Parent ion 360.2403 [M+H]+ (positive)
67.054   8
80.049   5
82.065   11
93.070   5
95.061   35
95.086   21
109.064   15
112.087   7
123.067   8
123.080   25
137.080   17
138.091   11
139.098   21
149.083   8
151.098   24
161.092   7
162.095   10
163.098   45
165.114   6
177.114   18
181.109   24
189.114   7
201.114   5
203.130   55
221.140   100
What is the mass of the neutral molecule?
359.2321
Neutral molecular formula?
C19H29N5O2
What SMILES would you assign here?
CN(C)c1cc(N2CC(O)CC2CNC(=O)CC2=CCCCC2)ncn1
Instrument:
Bruker timsTOF Pro 2
Collision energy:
60 eV
Collision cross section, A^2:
194.0
